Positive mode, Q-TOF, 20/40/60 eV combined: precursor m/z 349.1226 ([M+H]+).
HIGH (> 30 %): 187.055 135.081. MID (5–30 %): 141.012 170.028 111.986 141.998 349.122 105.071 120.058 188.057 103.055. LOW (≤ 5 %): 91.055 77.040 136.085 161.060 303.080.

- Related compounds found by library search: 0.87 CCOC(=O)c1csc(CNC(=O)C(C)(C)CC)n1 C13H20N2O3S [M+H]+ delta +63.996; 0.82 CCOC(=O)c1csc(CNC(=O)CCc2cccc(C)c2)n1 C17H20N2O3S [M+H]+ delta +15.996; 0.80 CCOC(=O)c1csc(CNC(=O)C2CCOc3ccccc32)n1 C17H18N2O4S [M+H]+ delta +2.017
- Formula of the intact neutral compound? C17H20N2O4S
- Which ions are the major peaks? 170.028 C7H8NO2S+; 141.012 C5H5N2OS+; 135.081 C9H11O+; 111.986 C4H2NOS+; 105.071 C8H9+
- Diagnostic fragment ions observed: 91.055 = benzyl/tropylium, 77.040 = phenyl
- Tentative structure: c1cc(CC(=O)NCc2nc(C(=O)OCC)cs2)cc(OC)c1C
